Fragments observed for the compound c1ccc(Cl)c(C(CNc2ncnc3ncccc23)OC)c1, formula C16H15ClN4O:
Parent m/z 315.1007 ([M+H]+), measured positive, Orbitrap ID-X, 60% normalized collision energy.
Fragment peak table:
220.0868 1000
256.0635 443
247.0978 319 C15H11N4+
137.0149 234 C8H6Cl+
221.0948 156
102.0460 153 C8H6+
171.0663 113 C9H7N4+
283.0746 105 C15H12ClN4+
